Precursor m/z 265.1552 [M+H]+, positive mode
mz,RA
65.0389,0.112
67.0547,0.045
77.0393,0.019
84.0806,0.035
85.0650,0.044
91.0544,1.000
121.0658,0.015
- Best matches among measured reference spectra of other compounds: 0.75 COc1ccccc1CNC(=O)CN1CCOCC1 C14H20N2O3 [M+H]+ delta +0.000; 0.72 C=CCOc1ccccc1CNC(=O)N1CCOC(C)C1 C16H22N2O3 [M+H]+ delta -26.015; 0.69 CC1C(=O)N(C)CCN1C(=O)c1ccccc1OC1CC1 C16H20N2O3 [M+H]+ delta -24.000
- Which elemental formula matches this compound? C14H20N2O3
- What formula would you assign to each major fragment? 91.0544 C7H7+; 85.0650 C5H9O+; 84.0806 C5H10N+; 67.0547 C5H7+; 65.0389 C5H5+
- Please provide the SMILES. COc1ccccc1CNC(=O)NCC1CCCO1
- Which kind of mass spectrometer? Bruker timsTOF Pro 2
- Energy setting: 60 eV
- Collision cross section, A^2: 158.5
